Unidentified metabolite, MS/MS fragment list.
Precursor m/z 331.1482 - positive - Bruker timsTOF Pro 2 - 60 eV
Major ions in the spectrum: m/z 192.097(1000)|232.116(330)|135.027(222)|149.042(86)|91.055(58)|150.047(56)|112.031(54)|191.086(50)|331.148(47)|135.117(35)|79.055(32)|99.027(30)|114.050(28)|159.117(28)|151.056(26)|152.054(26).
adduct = [M+H]+
neutral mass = 330.1402
precursor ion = C18H23N2O2S+
fragments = 232.116 C14H18NS+; 135.117 C10H15+; 79.055 C6H7+
formula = C18H22N2O2S
rdbe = 9
groups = imide; thiazole
smiles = C12CC3CC(C1)CC(c1csc(CN4C(=O)CCC4=O)n1)(C3)C2
